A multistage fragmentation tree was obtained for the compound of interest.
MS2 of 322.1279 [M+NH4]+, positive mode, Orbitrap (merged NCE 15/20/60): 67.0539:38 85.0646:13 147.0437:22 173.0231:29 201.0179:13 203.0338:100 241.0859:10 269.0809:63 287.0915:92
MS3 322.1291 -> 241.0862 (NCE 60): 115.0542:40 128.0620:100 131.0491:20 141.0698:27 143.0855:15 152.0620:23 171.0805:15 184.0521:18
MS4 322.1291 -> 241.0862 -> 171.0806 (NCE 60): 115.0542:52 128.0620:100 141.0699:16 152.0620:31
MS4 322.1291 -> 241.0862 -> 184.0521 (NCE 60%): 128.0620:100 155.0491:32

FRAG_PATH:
C16H20NO6+ -(CH7NO3)-> C15H13O3+ -(C3H5O)-> C12H8O2+
{"formula": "C16H16O6", "np_class": "Shikimates and Phenylpropanoids; Coumarins", "smiles": "OC(C)(C)C(O)COc1c2occc2cc2ccc(=O)oc12", "name": "Heraclenol", "reported_from": "Skimmia laureola, Rhadinothamnus rudis, Metrodorea flavida, among others"}
